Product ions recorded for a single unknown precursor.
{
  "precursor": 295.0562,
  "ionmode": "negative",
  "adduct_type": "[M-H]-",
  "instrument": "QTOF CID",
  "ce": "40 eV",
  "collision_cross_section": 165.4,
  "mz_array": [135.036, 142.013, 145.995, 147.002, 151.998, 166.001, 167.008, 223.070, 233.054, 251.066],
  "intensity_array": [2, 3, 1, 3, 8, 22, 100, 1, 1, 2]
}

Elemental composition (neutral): C13H13FN2O3S. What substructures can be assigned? carboxylic acid, alcohol, benzene ring, thiazole, aryl fluoride. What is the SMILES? O=C(O)C1CC(O)C(Nc2nc3cccc(F)c3s2)C1.
